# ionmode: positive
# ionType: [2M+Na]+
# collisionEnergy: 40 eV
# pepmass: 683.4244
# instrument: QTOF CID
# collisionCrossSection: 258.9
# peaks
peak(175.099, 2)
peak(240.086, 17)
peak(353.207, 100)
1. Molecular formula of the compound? C17H26N6O
2. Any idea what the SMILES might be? Cn1ccnc1C(NC(=O)N1CCCC(C)(C)C1)c1nccn1C
